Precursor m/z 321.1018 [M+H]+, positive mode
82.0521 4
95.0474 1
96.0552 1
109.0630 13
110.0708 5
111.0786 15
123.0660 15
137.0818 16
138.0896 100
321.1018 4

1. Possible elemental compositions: C14H16N4O3S (+0.7 ppm), C10H19ClF2N2O5 (-1.7 ppm), C12H18FN2O5P (+2.5 ppm), C10H20F3N2O2PS (+3.1 ppm); 38 CHNOPSFCl formulas within 5 ppm
2. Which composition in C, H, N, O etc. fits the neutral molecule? C14H16N4O3S
3. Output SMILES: CN(C)c1ncc(NS(=O)(=O)c2ccc3c(c2)CCO3)cn1
4. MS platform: Orbitrap ID-X
5. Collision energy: NCE 45%
